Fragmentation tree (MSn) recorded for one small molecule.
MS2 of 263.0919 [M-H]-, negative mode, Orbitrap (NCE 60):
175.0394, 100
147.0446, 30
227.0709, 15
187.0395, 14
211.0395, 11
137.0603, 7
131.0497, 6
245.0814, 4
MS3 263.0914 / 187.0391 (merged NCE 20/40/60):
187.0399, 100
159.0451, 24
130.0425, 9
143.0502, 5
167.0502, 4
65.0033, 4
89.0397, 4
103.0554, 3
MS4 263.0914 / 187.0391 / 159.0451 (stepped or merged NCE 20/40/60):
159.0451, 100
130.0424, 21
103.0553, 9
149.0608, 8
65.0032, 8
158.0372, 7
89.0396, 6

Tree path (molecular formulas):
C14H15O5-, minus C3H8O2 gives C11H7O3-, minus CO gives C10H7O2-
formula	C14H16O5
smiles	CC(C)(O)C(O)Cc1cc2ccc(=O)oc2cc1O
name	(+)-Peusedanol
